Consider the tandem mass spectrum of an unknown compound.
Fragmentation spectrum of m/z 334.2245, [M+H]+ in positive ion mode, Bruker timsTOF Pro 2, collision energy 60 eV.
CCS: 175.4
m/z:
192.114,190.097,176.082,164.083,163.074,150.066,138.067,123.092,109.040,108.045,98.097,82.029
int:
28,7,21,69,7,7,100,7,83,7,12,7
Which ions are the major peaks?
192.114 C10H14N3O+; 190.097 C10H12N3O+; 176.082 C9H10N3O+; 164.083 C8H10N3O+; 150.066 C7H8N3O+; 138.067 C6H8N3O+; 109.040 C5H5N2O+; 98.097 C6H12N+
Which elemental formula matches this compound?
C17H27N5O2
Putative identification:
1-{1-[1-(4-methoxypyrimidin-2-yl)piperidine-4-carbonyl]piperidin-2-yl}methanamine
Which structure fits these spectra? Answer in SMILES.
COc1ccnc(N2CCC(C(=O)N3CCCCC3CN)CC2)n1
